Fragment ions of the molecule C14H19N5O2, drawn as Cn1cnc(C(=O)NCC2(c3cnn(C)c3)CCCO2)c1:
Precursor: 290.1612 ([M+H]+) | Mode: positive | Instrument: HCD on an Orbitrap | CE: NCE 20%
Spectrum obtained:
* [290.1610, 24] C14H20N5O2+
* [208.1078, 611] C10H14N3O2+
* [190.0972, 68] C10H12N3O+
* [165.1019, 999] C9H13N2O+
* [127.0497, 235]
* [126.0657, 673] C5H8N3O+
* [109.0394, 44] C5H5N2O+
* [95.0601, 37] C5H7N2+
* [58.0649, 21]
